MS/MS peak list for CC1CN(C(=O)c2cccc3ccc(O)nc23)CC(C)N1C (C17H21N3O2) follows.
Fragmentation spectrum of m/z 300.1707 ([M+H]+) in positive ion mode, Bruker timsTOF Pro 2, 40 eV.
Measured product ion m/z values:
89.0393 2
116.0501 17 C8H6N+
129.1392 3 C7H17N2+
144.0448 8 C9H6NO+
172.0400 100 C10H6NO2+
Collision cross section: 165.4
